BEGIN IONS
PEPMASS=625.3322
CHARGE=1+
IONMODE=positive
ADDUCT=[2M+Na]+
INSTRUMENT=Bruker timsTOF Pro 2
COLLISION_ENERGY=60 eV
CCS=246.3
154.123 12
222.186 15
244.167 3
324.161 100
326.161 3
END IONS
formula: C15H27NO3S
groups: amide, sulfone
smiles: CCC1CCCN(C(=O)CC2(CS(C)(=O)=O)CC2)CC1
name: 1-(4-ethylazepan-1-yl)-2-[1-(methanesulfonylmethyl)cyclopropyl]ethan-1-one
